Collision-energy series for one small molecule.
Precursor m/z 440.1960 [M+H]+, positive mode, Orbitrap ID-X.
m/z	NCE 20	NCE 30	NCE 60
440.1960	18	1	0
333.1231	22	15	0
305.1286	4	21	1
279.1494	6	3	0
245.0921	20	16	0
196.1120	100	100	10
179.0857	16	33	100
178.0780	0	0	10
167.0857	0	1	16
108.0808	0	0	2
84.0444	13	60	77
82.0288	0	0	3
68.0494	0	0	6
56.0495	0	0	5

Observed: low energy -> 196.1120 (C14H14N+) base peak; high energy -> 179.0857 (C14H11+) base peak.
Predicted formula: C27H25N3O3
Molecular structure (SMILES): Cc1cccc(N2C(=O)NC(CCC(=O)N3Cc4ccccc4-c4ccccc4C3)C2=O)c1
